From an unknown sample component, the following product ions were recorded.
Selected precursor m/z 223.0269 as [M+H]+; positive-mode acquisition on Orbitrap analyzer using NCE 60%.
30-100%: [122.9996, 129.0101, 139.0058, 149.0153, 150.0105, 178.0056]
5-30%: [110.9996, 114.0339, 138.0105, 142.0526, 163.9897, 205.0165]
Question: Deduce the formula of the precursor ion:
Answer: C10H8ClN2O2+
Question: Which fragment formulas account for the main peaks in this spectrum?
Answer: 205.0165 C10H6ClN2O+; 142.0526 C9H6N2+; 110.9996 C6H4Cl+
Question: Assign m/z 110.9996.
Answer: C6H4Cl+
Question: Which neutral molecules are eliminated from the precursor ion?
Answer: H2O (water) to 205.0165
Question: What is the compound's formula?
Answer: C10H7ClN2O2
Question: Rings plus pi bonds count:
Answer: 8
Question: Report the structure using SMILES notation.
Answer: c1ccc(Cl)cc1-c1[nH]ncc1C(=O)O
Question: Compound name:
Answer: 5-(3-chlorophenyl)-1H-pyrazole-4-carboxylic acid
